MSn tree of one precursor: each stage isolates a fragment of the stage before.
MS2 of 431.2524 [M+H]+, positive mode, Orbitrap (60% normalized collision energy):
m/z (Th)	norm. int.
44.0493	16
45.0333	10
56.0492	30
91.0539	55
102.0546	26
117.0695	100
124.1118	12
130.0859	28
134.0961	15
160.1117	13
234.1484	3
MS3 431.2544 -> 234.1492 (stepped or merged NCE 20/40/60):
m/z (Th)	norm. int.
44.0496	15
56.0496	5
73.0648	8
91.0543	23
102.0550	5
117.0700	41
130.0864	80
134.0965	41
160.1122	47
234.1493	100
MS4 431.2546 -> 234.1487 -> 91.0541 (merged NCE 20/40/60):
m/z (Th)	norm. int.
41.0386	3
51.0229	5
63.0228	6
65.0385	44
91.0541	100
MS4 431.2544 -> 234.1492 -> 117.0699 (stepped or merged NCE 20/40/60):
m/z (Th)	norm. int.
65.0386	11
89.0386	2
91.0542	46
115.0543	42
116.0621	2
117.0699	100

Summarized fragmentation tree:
C24H35N2O5+ -(C10H15NO3)-> C14H20NO2+ -(C7H13NO2)-> C7H7+
C24H35N2O5+ -(C10H15NO3)-> C14H20NO2+ -(C5H11NO2)-> C9H9+
Q: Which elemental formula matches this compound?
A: C24H34N2O5
Q: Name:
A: trandolapril
Q: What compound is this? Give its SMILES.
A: CCOC(=O)C(CCc1ccccc1)NC(C)C(=O)N1C(C(=O)O)CC2CCCCC21
